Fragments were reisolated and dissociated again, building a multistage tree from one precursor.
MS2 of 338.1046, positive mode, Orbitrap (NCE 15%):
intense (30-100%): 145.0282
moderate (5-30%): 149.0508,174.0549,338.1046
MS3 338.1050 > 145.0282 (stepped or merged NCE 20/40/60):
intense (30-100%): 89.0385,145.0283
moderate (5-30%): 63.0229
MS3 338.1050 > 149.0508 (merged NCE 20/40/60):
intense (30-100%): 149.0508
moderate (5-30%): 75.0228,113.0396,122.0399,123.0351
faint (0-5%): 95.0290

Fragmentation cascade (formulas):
C17H13FN5O2+ -(C8H8FN5)-> C9H5O2+
{"adduct": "[M+H]+", "formula": "C17H12FN5O2", "smiles": "O=C(NCc1nnnn1-c1ccc(F)cc1)c1cc2ccccc2o1"}
